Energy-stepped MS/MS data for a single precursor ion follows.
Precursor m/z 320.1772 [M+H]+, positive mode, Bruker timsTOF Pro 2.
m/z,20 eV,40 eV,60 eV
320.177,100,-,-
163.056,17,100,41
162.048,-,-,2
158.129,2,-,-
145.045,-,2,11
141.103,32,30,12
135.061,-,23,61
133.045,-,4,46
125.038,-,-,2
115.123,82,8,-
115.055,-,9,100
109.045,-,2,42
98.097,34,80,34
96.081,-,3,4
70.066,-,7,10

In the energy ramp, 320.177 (C17H23FN3O2+) starts as the base peak and 115.055 (C9H7+) ends as it.
1. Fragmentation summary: 163.056 C10H8FO+, 145.045 C10H6F+, 141.103 C7H13N2O+, 135.061 C9H8F+, 133.045 C9H6F+, 115.123 C6H15N2+, 115.055 C9H7+, 109.045 C7H6F+
2. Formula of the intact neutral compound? C17H22FN3O2
3. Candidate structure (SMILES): CC(NC(=O)NC1CCN(C)CC1)c1cc2cc(F)ccc2o1
